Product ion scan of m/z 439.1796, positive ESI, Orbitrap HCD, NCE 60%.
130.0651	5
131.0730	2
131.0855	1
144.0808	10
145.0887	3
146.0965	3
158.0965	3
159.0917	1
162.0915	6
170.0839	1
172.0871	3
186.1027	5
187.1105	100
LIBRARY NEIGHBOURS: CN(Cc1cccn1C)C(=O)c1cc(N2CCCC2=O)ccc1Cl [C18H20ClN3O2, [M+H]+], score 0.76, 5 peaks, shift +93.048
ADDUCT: [M+H]+
NEUTRAL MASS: 438.1726
FORMULA: C23H26N4O3S
SMILES: CC(=O)N1CCc2ccc(S(=O)(=O)Nc3cc(-c4cc(C)cc(C)c4)[nH]n3)cc2CC1
NAME: 3-acetyl-N-[3-(3,5-dimethylphenyl)-1H-pyrazol-5-yl]-2,3,4,5-tetrahydro-1H-3-benzazepine-7-sulfonamide
